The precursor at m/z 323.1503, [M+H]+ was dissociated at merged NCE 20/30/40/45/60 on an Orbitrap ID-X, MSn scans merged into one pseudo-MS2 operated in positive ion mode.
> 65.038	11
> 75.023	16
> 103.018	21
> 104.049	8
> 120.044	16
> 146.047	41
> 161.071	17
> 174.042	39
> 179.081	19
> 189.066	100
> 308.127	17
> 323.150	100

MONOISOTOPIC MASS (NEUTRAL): 322.1430
Formulas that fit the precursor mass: C18H18N4O2 (+0.1 ppm), C11H23F4N2O2P (-0.9 ppm), C13H18F4N4O (+4.2 ppm); 22 CHNOPSFCl formulas within 5 ppm
What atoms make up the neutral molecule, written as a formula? C18H18N4O2
Give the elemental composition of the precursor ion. C18H19N4O2+
In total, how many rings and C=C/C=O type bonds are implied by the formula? 12
Structure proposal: COc1c2ccc(C(=O)N3CCCc4cnccc43)cc2nn1C
